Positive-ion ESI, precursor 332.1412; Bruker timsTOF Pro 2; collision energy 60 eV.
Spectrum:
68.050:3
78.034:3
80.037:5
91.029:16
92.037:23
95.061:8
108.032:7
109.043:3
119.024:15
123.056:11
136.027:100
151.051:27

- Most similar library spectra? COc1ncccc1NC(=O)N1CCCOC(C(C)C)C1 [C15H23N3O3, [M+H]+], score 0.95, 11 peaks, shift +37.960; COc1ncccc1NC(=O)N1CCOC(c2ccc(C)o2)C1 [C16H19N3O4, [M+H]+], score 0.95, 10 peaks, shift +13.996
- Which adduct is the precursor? [M+H]+
- Formulas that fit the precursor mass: C17H18FN3O3 (+2.1 ppm), C14H23Cl2N5 (+2.6 ppm), C20H17N3O2 (+5.6 ppm), C12H18F5N3O2 (+6.1 ppm); 54 CHNOPSFCl formulas within 10 ppm
- Proposed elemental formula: C17H18FN3O3
- Which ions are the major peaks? 123.056 C6H7N2O+; 119.024 C6H3N2O+; 95.061 C5H7N2+; 92.037 C5H4N2+; 91.029 C5H3N2+
- What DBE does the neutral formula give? 10
- Elucidated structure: COc1ncccc1NC(=O)N1CCOC(c2ccc(F)cc2)C1
